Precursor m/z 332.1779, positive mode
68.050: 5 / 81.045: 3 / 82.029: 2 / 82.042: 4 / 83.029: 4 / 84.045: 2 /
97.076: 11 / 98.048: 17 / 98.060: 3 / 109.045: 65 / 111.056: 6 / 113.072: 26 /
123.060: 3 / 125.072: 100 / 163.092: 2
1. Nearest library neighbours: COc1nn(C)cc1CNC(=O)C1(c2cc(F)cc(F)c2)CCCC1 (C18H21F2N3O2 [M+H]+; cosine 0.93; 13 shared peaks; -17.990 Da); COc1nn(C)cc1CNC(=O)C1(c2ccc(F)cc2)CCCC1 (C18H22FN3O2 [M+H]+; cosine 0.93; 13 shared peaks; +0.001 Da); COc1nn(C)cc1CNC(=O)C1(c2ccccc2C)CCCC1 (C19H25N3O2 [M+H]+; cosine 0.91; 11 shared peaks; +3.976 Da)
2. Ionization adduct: [M+H]+
3. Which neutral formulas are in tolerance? C12H28Cl2FN5 (+0.1 ppm), C8H23F2N9OS (-2.4 ppm), C18H22FN3O2 (+3.1 ppm), C11H19F2N9O (+7.7 ppm), C11H27F2N5S2 (+9.1 ppm); 36 CHNOPSFCl formulas within 10 ppm
4. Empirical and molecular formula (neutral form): C18H22FN3O2
5. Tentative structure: COc1nn(C)cc1CNC(=O)C1(c2cccc(F)c2)CCCC1
6. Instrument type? Bruker timsTOF Pro 2
7. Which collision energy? 60 eV
8. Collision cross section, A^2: 174.7
